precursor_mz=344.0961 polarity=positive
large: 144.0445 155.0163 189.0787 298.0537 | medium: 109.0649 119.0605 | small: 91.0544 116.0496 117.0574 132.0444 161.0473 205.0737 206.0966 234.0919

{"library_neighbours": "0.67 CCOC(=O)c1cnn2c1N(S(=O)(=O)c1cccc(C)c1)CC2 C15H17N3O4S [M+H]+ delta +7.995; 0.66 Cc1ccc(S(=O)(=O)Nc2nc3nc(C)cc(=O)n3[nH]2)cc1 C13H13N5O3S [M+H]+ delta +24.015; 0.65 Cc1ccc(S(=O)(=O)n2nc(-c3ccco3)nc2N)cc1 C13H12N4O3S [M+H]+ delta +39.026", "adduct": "[M+H]+", "neutral_mass": "343.0878", "candidate_formulas": "C12H23Cl2N3O2S (+0.1 ppm), C17H15FN3O2P (+0.7 ppm), C16H11F2N5O2 (+2.2 ppm), C9H19FN5O4PS (+2.6 ppm), C18H17NO4S (+2.9 ppm); 40 CHNOPSFCl formulas within 5 ppm", "formula": "C18H17NO4S", "fragments": "298.0537 C16H12NO3S+, 189.0787 C11H11NO2+, 155.0163 C7H7O2S+, 144.0445 C9H6NO+", "class": "Organoheterocyclic compounds > Indoles and derivatives > Indolecarboxylic acids and derivatives", "name": "NOD-IN-1", "smiles": "CCOC(=O)c1cc2ccccc2n1S(=O)(=O)c1ccc(C)cc1", "instrument": "Orbitrap ID-X", "collision_energy": "NCE 20%"}
